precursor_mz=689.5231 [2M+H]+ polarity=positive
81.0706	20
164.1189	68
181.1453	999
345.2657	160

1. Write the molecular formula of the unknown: C20H32N4O
2. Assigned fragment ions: 345.2657 C20H33N4O+, 181.1453 C9H17N4+, 164.1189 C9H14N3+
3. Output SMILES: Cn1cnnc1CC1CCN(C(=O)CC(C2CCC2)C2CCC2)CC1
4. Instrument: Bruker timsTOF Pro 2
5. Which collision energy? 60 eV
6. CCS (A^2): 264.2
